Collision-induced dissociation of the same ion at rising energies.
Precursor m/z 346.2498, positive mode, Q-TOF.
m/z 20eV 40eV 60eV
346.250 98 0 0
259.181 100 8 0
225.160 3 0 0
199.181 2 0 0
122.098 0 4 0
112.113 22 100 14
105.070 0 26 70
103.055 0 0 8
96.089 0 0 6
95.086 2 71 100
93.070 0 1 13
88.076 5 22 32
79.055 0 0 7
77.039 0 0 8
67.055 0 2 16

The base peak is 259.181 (C16H23N2O+) when the collision energy is low and 95.086 (C7H11+) when it is high.
Q: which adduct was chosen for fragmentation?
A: [M+H]+
Q: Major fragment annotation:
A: 259.181 C16H23N2O+, 112.113 C7H14N+, 105.070 C8H9+, 95.086 C7H11+, 93.070 C7H9+, 88.076 C4H10NO+, 67.055 C5H7+
Q: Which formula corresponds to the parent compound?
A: C20H31N3O2
Q: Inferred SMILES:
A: C(Cc1ccccc1)NC(=O)NCC1(N2CCOCC2)CCCCC1
